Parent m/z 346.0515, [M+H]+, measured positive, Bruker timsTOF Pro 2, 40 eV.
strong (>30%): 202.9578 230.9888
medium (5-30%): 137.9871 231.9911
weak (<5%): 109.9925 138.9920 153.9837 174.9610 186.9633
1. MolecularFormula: C14H16ClNO5S
2. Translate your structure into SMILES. CCS(=O)(=O)c1ccc(Cl)c(C(=O)N2CCCC2C(=O)O)c1
